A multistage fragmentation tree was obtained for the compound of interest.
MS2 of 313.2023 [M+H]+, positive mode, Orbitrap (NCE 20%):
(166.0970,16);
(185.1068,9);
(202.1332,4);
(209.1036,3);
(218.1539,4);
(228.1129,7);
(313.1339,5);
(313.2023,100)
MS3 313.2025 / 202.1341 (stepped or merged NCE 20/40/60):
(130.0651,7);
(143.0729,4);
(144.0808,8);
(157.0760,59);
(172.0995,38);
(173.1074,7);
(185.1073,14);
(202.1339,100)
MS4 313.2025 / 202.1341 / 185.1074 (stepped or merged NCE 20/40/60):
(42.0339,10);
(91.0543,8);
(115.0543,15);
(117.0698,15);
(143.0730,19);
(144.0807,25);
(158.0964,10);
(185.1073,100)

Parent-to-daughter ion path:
C18H25N4O+, minus C6H9NO gives C12H16N3+, minus H3N gives C12H13N2+
- So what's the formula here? C18H24N4O
- Compound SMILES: Cn1nccc1-c1ccc(CCNC(=O)NC2CCCC2)cc1
